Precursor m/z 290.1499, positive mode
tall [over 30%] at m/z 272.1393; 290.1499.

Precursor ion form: [M+H]+. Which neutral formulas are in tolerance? C15H19N3O3 (-0.1 ppm), C12H23ClF3NO (+2.1 ppm), C10H22F3N3OS (-3.3 ppm), C12H20FN3O4 (-4.0 ppm); 11 CHNOPSFCl formulas within 5 ppm. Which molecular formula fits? C15H19N3O3. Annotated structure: Cc1cc(C(C)O)c2nc(N3CCOCC3)cc(=O)n2c1. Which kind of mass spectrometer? Orbitrap ID-X. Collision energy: NCE 20.
